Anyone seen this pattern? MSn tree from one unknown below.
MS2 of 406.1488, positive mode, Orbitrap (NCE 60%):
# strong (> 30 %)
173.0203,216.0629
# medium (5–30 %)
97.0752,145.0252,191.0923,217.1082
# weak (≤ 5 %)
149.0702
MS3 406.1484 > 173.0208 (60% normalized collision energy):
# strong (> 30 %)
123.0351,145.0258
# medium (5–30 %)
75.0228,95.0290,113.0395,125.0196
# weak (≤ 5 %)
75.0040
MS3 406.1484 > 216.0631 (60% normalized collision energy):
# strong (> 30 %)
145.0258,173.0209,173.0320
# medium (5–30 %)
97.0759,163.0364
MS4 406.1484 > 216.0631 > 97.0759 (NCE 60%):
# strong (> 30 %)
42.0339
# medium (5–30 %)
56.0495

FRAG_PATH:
C19H19F3N5O2+ -(C11H15N5O)-> C8H4F3O+
C19H19F3N5O2+ -(C9H10N4O)-> C10H9F3NO+
{"adduct": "[M+H]+", "formula": "C19H18F3N5O2", "smiles": "Cc1cc(C)n(-c2ccc(=O)n(CCNC(=O)c3cccc(C(F)(F)F)c3)n2)n1"}
